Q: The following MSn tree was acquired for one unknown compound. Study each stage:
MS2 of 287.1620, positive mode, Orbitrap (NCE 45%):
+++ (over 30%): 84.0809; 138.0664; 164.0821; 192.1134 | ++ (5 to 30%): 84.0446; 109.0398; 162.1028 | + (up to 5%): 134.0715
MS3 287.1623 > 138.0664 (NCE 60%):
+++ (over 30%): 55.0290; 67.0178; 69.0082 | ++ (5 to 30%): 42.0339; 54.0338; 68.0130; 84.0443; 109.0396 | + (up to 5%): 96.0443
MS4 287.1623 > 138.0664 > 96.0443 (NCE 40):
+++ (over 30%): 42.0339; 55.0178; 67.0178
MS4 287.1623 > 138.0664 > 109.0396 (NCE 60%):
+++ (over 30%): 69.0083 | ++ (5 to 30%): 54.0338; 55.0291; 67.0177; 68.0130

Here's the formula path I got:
C14H19N6O+ -(C8H11N3)-> C6H8N3O+ -(CH2N2)-> C5H6NO+
C14H19N6O+ -(C8H11N3)-> C6H8N3O+ -(CH3N)-> C5H5N2O+
adduct	[M+H]+
formula	C14H18N6O
smiles	Cc1cc(=O)[nH]c(N2CCCC(Nc3cnccn3)C2)n1
